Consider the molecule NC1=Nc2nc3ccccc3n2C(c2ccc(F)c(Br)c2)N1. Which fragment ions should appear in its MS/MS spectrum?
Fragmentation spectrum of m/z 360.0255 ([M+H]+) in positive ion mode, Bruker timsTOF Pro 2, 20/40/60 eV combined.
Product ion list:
90.034 = 31
92.049 = 70
117.045 = 31
118.053 = 52
132.056 = 79
134.072 = 95
144.057 = 45
159.067 = 1000
201.967 = 68
237.069 = 31
263.073 = 43
264.080 = 54
343.000 = 90
360.026 = 391
